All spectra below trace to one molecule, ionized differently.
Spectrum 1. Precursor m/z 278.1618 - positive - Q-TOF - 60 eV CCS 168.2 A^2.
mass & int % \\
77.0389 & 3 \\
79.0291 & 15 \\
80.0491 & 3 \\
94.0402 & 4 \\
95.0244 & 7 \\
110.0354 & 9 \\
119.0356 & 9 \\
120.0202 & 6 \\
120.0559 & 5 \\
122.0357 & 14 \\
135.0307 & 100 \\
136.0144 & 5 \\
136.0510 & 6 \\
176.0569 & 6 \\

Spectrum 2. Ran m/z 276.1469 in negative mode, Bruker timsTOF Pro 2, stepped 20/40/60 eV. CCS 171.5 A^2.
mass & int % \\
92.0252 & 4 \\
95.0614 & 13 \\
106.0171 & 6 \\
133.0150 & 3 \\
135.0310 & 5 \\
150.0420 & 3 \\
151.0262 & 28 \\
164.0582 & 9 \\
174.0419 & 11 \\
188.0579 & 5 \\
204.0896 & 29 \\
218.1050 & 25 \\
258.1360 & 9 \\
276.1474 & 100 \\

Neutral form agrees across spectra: 277.1545 from 278.1618 as [M+H]+, 277.1542 from 276.1469 as [M-H]-.
{"formula": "C13H19N5O2", "fragments": "from the [M-H]- precursor, 258.1360 C13H16N5O-, 218.1050 C10H12N5O-, 204.0896 C9H10N5O-, 174.0419 C7H4N5O-, 164.0582 C6H6N5O-", "smiles": "CCC1CN(c2nc(=O)c3cn[nH]c3[nH]2)CC(CC)O1"}
